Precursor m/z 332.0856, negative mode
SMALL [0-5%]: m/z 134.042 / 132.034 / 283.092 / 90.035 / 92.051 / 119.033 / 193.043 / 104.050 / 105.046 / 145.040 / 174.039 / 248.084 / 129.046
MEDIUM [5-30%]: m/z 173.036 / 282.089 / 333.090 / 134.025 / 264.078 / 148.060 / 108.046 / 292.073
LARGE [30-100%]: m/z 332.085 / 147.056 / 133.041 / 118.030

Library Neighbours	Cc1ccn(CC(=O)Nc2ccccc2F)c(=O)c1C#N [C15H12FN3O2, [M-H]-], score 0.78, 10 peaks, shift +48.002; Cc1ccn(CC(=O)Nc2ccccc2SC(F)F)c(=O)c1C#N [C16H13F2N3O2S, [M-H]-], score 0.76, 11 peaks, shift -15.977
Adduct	[M-H]-
Formula	C16H13F2N3O3
Precursor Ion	C16H12F2N3O3-
Fragments	282.089 C15H12N3O3-, 264.078 C15H10N3O2-, 173.036 C9H5N2O2-, 147.056 C8H7N2O-, 134.025 C7H4NO2-, 133.041 C7H5N2O-, 118.030 C7H4NO-, 108.046 C6H6NO-
Smiles	c1ccc(NC(=O)Cn2ccc(C)c(C#N)c2=O)c(OC(F)F)c1
Instrument	Bruker timsTOF Pro 2
Collision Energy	20/40/60 eV combined
Ccs	173.5
